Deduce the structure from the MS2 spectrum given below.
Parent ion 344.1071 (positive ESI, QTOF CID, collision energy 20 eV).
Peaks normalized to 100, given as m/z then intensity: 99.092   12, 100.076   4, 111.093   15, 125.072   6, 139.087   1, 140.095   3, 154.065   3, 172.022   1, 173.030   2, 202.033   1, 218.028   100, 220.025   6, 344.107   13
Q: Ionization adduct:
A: [M+H]+
Q: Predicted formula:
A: C17H17N3O3S
Q: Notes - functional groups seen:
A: aniline nitrogen; sulfonamide; benzene ring
Q: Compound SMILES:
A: CCCCc1noc(CN2c3cccc4cccc(c34)S2(=O)=O)n1
